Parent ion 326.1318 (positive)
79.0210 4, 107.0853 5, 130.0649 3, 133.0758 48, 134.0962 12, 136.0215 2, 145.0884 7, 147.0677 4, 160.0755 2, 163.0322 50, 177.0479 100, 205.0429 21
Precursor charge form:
[M+H]+
What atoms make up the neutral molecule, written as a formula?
C18H19N3OS
State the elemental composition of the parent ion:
C18H20N3OS+
What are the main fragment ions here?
205.0429 C10H9N2OS+, 177.0479 C9H9N2S+, 163.0322 C8H7N2S+, 147.0677 C9H9NO+, 145.0884 C10H11N+, 134.0962 C9H12N+, 133.0758 C8H9N2+, 107.0853 C8H11+
Report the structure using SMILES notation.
Cc1ccc2nc(SCC(=O)Nc3ccc(C)c(C)c3)[nH]c2c1
Common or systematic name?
N-(3,4-dimethylphenyl)-2-[(5-methyl-1H-benzimidazol-2-yl)sulfanyl]acetamide
Instrument:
Orbitrap ID-X
Which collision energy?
60% (normalized)
